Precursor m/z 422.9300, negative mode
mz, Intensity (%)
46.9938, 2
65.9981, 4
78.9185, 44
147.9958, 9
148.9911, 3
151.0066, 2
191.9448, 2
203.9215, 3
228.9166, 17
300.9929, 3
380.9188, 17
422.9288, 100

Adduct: [M-H]-
Formula: C17H11BrCl2N2O2
Smiles: CC(=O)c1c(Nc2ccc(Cl)cc2)[nH]c2c(Br)ccc(Cl)c2c1=O
Instrument: Orbitrap ID-X, MSn scans merged into one pseudo-MS2
Collision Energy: merged NCE 20/40/45/60
